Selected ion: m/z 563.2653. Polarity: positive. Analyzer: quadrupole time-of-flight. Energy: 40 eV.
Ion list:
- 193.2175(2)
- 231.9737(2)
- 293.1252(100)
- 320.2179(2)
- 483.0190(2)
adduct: [2M+Na]+
formula: C16H18N2O2
precursor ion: C32H36N4NaO4+
